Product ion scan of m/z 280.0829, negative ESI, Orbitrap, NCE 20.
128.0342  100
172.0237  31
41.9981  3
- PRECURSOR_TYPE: [M-H]-
- Formula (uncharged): C13H15NO6
- Write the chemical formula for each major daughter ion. 41.9981 CNO-
- Name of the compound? N-[(Benzyloxy)carbonyl]glutamic acid
- Which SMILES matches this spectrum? O=C(O)CCC(NC(=O)OCc1ccccc1)C(=O)O
